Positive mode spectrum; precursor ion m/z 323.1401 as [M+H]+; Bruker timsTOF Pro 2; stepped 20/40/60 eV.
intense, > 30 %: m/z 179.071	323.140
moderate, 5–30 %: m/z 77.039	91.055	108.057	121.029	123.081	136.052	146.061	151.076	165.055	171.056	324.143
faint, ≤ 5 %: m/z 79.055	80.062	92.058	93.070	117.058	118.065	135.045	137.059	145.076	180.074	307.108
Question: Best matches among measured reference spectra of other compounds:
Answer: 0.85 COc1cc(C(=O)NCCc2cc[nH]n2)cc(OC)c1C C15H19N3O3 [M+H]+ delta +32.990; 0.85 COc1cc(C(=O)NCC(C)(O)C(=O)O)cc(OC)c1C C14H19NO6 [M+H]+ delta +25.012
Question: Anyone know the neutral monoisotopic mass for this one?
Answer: 322.1317
Question: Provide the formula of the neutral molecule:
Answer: C19H18N2O3
Question: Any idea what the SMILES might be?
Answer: COc1cc(C(=O)Nc2cncc3ccccc23)cc(OC)c1C
